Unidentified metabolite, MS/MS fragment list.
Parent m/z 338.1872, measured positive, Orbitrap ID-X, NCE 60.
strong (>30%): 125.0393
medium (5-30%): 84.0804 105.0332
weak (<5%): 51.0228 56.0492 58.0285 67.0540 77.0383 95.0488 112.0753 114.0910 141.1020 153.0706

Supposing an [M+H]+ ion, M works out to 338.1872 - 1.0073 = 337.1799 Da.
formula_candidates=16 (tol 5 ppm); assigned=C17H24FN3O3; error=-0.7 ppm; rdbe=7
Annotated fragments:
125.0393 C7H6FO+, loss of C10H19N3O2
105.0332 C7H5O+, loss of C10H20FN3O2
84.0804 C5H10N+, loss of C12H15FN2O3; tetrahydropyridinium (piperidine type)
77.0383 C6H5+, loss of C11H20FN3O3; phenyl
Fragment-to-structure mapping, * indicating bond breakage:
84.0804 *C1CCCN(*)C1
Assigned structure Fc1cc(CNC(=O)N2CCCC(C(=O)NC)C2)ccc1OCC; molecular formula C17H24FN3O3.
